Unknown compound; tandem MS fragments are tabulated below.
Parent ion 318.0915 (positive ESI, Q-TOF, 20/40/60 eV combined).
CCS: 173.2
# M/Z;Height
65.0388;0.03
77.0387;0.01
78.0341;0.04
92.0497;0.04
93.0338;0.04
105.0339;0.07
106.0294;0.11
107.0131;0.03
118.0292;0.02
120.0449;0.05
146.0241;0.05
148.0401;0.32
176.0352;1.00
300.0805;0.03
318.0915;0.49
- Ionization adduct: [M+H]+
- Anyone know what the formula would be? C15H15N3O3S
- Which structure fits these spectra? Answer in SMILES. CCc1nc(NC(=O)c2cccc3c2OCC(=O)N3)sc1C
- Name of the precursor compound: N-(4-ethyl-5-methyl-1,3-thiazol-2-yl)-3-oxo-3,4-dihydro-2H-1,4-benzoxazine-8-carboxamide
